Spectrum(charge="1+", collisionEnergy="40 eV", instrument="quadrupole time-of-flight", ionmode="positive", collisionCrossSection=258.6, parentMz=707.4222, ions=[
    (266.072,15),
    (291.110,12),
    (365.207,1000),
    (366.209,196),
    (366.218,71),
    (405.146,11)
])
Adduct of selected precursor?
[2M+Na]+
Candidate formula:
C18H26N6O
Sum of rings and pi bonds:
9
Molecular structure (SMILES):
O=C(NCc1ccn(C2CCCC2)n1)N1CCCCC1c1cn[nH]c1
